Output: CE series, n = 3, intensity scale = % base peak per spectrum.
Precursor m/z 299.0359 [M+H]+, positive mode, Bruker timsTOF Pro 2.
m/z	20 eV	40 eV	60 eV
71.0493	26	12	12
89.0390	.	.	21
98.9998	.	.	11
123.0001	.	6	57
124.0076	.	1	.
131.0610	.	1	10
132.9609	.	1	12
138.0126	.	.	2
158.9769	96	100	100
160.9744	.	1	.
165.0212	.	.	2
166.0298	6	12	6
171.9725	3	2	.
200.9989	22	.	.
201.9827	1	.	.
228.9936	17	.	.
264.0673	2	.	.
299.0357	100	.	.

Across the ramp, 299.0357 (C13H13Cl2N2O2+) is the base peak at the low end and 158.9769 (C7H5Cl2+) at the high end.
FORMULA: C13H12Cl2N2O2
SMILES: Clc1cccc(Cl)c1Cc1noc(C2CCCO2)n1
NAME: 3-[(2,6-dichlorophenyl)methyl]-5-(oxolan-2-yl)-1,2,4-oxadiazole
